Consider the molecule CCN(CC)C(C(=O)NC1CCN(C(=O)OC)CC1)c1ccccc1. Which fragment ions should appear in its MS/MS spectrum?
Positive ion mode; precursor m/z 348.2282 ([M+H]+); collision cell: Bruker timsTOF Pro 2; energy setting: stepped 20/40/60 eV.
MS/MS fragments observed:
(79.0544,5) (91.0544,12) (106.0655,6) (134.0968,12) (140.0710,21) (142.0866,15) (146.0969,11) (162.1282,100) (247.1445,7) (348.2290,68)
